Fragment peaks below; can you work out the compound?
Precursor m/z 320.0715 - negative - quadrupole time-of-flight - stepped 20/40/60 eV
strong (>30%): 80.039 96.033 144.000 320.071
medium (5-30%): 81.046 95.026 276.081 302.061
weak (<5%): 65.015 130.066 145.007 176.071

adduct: [M-H]-
formula: C14H15N3O4S
smiles: Cc1ncc(S(=O)(=O)N2CC(CC(=O)O)c3ccccc32)[nH]1
